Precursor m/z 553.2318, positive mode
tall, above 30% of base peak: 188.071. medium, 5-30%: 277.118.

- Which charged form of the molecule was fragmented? [2M+H]+
- Monoisotopic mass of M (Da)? 276.1110
- Chemical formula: C14H16N2O4
- Groups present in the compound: ester; amide; lactam; benzene ring
- Structure, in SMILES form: CNC(=O)COC(=O)c1ccc(N2CCCC2=O)cc1
- What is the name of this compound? (methylcarbamoyl)methyl 4-(2-oxopyrrolidin-1-yl)benzoate
- MS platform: Bruker timsTOF Pro 2
- Which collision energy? stepped 20/40/60 eV
